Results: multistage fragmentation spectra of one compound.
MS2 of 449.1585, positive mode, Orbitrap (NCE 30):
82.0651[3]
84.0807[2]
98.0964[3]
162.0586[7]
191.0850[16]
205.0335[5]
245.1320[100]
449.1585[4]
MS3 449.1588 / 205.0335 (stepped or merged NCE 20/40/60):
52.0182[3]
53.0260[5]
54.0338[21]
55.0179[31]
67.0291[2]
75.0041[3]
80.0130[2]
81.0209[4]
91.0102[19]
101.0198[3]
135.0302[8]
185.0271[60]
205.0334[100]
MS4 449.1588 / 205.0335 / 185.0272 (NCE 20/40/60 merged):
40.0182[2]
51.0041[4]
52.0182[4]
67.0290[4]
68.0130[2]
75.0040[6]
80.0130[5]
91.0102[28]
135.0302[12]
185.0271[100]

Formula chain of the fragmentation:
C17H24F3N6O3S+, minus C11H20N2O2S gives C6H4F3N4O+, minus FH gives C6H3F2N4O+
Q: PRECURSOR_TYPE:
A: [M+H]+
Q: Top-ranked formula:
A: C17H23F3N6O3S
Q: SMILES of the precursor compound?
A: O=S(=O)(N1CCCCCC1)N1CCC(COc2ccc3nnc(C(F)(F)F)n3n2)C1
